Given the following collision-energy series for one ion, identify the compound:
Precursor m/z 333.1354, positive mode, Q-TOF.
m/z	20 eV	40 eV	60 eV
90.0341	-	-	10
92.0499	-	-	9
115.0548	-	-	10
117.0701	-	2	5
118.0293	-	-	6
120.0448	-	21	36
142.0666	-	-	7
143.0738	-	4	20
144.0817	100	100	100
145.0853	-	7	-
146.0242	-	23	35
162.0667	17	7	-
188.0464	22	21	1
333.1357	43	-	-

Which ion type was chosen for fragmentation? [M+H]+. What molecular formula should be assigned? C19H16N4O2. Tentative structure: Cc1cccc2[nH]cc(CC(=O)Nc3ccc(-c4nnco4)cc3)c12.
